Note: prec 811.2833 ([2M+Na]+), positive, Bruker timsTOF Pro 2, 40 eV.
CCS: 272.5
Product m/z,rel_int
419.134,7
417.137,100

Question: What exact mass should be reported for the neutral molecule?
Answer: 394.1463
Question: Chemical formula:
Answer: C21H22N4O2S
Question: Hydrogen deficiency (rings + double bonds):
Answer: 13
